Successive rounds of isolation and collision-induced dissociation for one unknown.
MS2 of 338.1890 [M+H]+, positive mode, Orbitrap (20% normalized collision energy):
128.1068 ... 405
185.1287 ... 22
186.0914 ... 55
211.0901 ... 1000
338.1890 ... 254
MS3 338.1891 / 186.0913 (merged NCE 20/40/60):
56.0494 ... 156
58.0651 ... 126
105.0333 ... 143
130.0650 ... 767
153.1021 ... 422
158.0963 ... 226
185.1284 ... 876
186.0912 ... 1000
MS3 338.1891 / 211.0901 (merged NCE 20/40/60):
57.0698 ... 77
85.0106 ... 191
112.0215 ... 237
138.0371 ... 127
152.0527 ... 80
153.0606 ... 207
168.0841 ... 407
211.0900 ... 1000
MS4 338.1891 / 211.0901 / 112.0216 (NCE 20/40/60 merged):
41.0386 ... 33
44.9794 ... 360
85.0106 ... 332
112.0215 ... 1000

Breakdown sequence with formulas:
C17H28N3O2S+, minus C7H13NO gives C10H15N2OS+, minus C5H9NO gives C5H6NS+
1. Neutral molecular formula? C17H27N3O2S
2. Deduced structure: CC(C)(C)c1nc(CCNC(=O)N2CCC3(CCO3)CC2)cs1
